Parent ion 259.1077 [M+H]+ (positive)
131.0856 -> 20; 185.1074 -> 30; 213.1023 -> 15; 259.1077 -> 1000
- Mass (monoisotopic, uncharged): 258.1004
- From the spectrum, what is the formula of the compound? C14H14N2O3
- Deduced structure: O=C(O)c1coc(N2CCC(c3ccccc3)C2)n1
- MS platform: Orbitrap ID-X
- Collision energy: NCE 20
